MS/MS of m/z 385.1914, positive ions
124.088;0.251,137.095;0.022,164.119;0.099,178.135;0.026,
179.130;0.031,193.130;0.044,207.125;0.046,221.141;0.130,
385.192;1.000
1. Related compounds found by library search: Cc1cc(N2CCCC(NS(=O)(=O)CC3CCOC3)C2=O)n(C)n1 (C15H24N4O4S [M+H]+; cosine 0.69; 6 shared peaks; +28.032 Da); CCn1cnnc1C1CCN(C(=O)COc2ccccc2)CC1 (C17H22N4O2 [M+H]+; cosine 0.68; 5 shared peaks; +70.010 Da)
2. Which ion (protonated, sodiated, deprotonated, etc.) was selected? [M+H]+
3. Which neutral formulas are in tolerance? C13H27F2N6O3P (-2.4 ppm), C17H28N4O4S (+2.6 ppm), C16H30ClFN2O5 (+3.6 ppm); 79 CHNOPSFCl formulas within 10 ppm
4. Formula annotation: C17H28N4O4S
5. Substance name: N-[2-(cyclopropylmethoxy)ethyl]-N-[1-(1,3-dimethyl-1H-pyrazol-5-yl)-2-oxopiperidin-3-yl]methanesulfonamide
6. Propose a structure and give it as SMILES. Cc1cc(N2CCCC(N(CCOCC3CC3)S(C)(=O)=O)C2=O)n(C)n1
7. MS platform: Bruker timsTOF Pro 2
8. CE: stepped 20/40/60 eV
9. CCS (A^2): 189.5
